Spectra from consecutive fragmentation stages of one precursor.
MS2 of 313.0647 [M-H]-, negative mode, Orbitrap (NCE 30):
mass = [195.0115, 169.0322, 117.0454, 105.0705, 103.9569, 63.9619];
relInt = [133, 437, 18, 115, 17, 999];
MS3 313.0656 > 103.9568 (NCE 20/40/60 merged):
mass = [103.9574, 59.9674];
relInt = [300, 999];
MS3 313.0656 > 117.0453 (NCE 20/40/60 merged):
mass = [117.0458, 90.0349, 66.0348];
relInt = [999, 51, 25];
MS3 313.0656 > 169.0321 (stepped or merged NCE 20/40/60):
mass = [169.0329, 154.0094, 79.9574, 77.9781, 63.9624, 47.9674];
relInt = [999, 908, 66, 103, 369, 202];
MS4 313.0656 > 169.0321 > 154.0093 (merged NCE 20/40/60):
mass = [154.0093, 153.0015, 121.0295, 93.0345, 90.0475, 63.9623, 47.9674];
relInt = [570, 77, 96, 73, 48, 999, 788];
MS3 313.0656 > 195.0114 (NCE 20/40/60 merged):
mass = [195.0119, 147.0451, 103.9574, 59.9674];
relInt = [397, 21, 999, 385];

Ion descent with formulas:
C16H13N2O3S- -(C14H13N2)-> C2O3S-
C16H13N2O3S- -(C9H8O3S)-> C7H5N2-
C16H13N2O3S- -(C8H4N2O)-> C8H9O2S- -(CH3)-> C7H6O2S-
C16H13N2O3S- -(C7H6N2)-> C9H7O3S-
Formula	C16H14N2O3S
Smiles	N#Cc1ccc(NC(=O)CS(=O)(=O)Cc2ccccc2)cc1
Name	2-(benzylsulfonyl)-N-(4-cyanophenyl)acetamide
